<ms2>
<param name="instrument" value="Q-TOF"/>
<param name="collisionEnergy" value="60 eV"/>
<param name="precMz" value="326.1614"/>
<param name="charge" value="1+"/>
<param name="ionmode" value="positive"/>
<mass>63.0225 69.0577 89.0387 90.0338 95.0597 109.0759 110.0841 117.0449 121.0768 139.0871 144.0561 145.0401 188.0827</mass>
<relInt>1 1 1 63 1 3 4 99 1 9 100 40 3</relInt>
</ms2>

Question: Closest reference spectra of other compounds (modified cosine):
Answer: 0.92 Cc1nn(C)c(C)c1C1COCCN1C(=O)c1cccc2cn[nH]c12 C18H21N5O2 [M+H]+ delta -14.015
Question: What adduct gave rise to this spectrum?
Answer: [M+H]+
Question: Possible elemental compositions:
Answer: C17H19N5O2 (+0.8 ppm), C17H27NOS2 (+2.2 ppm), C12H20ClN9 (+3.4 ppm), C13H25ClFN3O3 (-8.4 ppm), C14H29ClNO3P (-9.9 ppm); 30 CHNOPSFCl formulas within 10 ppm
Question: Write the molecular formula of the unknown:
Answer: C17H19N5O2
Question: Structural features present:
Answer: amide, benzene ring, morpholine, pyrazole
Question: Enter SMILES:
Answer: Cc1n[nH]c(C)c1C1COCCN1C(=O)c1cccc2cn[nH]c12
